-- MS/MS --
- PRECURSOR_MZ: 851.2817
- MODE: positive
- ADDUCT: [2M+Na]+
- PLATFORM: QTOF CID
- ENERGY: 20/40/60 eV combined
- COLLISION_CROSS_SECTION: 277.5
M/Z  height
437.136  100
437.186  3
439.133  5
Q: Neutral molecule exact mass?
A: 414.1459
Q: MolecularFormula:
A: C21H23ClN4O3
